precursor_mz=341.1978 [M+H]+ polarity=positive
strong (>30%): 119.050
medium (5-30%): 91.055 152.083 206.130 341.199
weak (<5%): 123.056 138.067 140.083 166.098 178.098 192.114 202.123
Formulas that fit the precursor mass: C16H25FN4O3 (-1.6 ppm), C19H24N4O2 (+1.8 ppm), C15H29FO7 (+2.3 ppm), C14H25ClN8 (+4.3 ppm), C14H24F4N4O (+5.6 ppm); 37 CHNOPSFCl formulas within 10 ppm
Q: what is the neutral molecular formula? C19H24N4O2
Number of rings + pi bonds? 10
Which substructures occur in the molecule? amide, methoxy, benzene ring, piperidine, pyrimidine
Compound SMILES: COc1nc(C)cc(N2CCC(NC(=O)c3ccccc3C)CC2)n1
Which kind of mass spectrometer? Bruker timsTOF Pro 2
Collision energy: 40 eV
CCS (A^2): 188.6
